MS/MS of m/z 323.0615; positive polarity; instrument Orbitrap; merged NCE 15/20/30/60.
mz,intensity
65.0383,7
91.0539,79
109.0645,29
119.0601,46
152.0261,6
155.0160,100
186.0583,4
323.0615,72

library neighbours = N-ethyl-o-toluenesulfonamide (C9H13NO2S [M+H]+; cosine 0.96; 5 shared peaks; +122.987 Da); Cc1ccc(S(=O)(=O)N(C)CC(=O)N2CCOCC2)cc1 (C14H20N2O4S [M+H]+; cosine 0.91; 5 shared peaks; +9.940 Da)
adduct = [M+H]+
formula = C15H15ClN2O2S
smiles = CN=C(NS(=O)(=O)c1ccc(C)cc1)c1ccc(Cl)cc1
